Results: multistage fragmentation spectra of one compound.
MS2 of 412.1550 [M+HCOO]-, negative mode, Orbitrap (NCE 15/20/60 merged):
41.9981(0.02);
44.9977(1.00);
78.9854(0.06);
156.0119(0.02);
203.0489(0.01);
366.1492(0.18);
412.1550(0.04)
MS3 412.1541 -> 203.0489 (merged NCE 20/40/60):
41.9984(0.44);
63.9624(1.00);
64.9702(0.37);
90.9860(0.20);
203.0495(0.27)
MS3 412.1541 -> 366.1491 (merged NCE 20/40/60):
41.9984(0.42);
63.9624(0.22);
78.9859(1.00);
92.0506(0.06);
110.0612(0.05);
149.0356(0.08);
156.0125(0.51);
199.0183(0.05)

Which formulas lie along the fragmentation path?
C18H26N3O6S- -(CH2O2)-> C17H24N3O4S-
Formula: C17H25N3O4S
Smiles: CC(C)CNC(=O)C1CCN(C(=O)c2ccc(S(C)(=O)=O)nc2)CC1
